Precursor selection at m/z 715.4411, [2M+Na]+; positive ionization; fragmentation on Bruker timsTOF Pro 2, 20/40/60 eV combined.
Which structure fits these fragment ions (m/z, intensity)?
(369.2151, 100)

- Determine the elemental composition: C20H30N2O3
- Write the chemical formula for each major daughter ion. 369.2151 C20H30N2NaO3+
